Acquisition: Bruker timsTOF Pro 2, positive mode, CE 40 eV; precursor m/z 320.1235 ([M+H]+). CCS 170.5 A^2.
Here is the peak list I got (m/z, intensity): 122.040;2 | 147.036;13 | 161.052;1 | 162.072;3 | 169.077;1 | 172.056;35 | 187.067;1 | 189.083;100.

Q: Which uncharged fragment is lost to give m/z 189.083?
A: C5H9NOS
Q: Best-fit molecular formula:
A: C16H18FN3OS
Q: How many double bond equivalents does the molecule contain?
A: 9
Q: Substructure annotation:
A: amide, aniline nitrogen, nitrile, thioether, benzene ring, pyrrolidine, aryl fluoride
Q: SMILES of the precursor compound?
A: C1CC(C(=O)N2CCSCC2)N(c2cccc(F)c2C#N)C1
Q: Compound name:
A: 2-fluoro-6-[2-(thiomorpholine-4-carbonyl)pyrrolidin-1-yl]benzonitrile
